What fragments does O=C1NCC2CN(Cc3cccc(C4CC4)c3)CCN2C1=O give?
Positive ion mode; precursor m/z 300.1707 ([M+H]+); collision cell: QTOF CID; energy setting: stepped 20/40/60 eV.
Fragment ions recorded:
* 91.0546 [31] = C7H7+
* 103.0546 [2] = C8H7+
* 115.0545 [14] = C9H7+
* 116.0623 [21] = C9H8+
* 128.0620 [4] = C10H8+
* 129.0700 [7] = C10H9+
* 131.0859 [100] = C10H11+
* 168.0773 [2] = C7H10N3O2+
* 300.1711 [6] = C17H22N3O2+
CCS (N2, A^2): 180.5
